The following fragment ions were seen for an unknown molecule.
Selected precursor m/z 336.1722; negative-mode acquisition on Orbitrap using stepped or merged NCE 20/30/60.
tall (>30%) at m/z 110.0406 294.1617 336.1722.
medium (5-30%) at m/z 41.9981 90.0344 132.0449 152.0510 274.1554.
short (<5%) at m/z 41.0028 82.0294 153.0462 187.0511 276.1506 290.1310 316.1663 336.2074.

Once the [M-H]- adduct is accounted for, M = 336.1722 + 1.0073 = 337.1795 Da.
Candidate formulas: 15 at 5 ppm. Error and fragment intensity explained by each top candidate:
C11H25FN7O2P +1.0 ppm, 88%
C17H24FN3O3 -2.1 ppm, 100%
C10H21F2N9O2 +2.5 ppm, 87%
C10H24FN9OS -4.1 ppm, 88%
Most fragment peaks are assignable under C17H24FN3O3, so it is kept (-2.1 ppm, RDBE 7).
Fragments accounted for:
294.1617 C15H21FN3O2-, loss of ketene (C2H2O)
274.1554 C15H20N3O2-, loss of C2H3FO
132.0449 C8H6NO-, loss of C9H17FN2O2
110.0406 C6H5FN-, loss of C11H18N2O3
41.9981 CNO-, loss of C16H23FN2O2; cyanate
Interpreted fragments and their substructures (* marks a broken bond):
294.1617 *Nc1ccc(F)c(C(=O)N2CCN(C(CC)CO)CC2)c1
274.1554 *Nc1ccc(*)c(C(=O)N2CCN(C(CC)CO)CC2)c1
132.0449 *c1ccc(NC(C)=O)cc1*
110.0406 *Nc1ccc(F)c(*)c1
Answer: C17H24FN3O3, CCC(CO)N1CCN(C(=O)c2cc(NC(C)=O)ccc2F)CC1
